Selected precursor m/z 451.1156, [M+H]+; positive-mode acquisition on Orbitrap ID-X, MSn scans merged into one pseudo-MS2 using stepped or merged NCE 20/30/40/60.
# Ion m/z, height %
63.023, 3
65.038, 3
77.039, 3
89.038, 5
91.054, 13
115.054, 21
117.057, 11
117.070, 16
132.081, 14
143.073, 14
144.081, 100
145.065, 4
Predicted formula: C21H23FN2O4S2. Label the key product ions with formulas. 144.081 C10H10N+; 132.081 C9H10N+; 115.054 C9H7+. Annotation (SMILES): Cc1cc(S(=O)(=O)C2CS(=O)(=O)CC2NCCc2c[nH]c3ccccc23)ccc1F.
